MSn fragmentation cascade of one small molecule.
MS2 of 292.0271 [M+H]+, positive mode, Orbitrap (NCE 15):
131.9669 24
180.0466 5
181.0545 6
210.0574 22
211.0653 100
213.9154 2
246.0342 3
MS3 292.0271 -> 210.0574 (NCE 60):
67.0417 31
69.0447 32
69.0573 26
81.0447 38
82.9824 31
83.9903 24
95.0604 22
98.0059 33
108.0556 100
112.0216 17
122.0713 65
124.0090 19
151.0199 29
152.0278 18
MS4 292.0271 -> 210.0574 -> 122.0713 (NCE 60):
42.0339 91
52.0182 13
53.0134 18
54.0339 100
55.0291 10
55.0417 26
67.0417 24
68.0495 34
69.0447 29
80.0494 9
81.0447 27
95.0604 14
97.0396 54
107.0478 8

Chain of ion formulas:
C8H11ClN5O3S+ -(ClHNO2)-> C8H10N4OS+
formula	C8H10ClN5O3S
smiles	CN1COCN(Cc2cnc(Cl)s2)C1=N[N+](=O)[O-]
name	Thiamethoxam
